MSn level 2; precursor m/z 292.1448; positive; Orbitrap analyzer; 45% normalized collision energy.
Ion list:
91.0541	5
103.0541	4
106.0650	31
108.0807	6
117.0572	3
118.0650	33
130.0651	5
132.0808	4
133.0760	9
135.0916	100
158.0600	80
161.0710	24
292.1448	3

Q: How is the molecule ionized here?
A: [M+H]+
Q: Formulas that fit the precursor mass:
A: C12H22ClF4N (-0.6 ppm), C18H17N3O (+1.2 ppm), C16H22NO2P (-4.4 ppm); 9 CHNOPSFCl formulas within 5 ppm
Q: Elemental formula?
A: C18H17N3O
Q: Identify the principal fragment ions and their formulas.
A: 158.0600 C10H8NO+, 135.0916 C8H11N2+, 118.0650 C8H8N+
Q: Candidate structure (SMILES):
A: Cc1cccc2cc(C(=O)N3CCc4ncccc4C3)[nH]c12
